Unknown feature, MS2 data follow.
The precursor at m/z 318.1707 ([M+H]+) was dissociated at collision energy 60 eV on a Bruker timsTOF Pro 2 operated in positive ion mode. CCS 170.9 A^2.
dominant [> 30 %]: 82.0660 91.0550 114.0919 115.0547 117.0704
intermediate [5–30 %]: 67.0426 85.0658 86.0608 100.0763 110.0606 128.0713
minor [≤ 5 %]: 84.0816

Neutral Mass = 317.1627
Precursor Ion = C18H24NO4+
Fragments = 117.0704 C9H9+, 115.0547 C9H7+, 114.0919 C6H12NO+, 91.0550 C7H7+, 82.0660 C5H8N+
Diagnostic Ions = 91.0550 = benzyl/tropylium
Formula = C18H23NO4
Rdbe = 8
Groups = carboxylic acid, amide, methoxy, benzene ring, pyrrolidine
Smiles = COCC1(C(=O)O)CCCN1C(=O)CCC=Cc1ccccc1
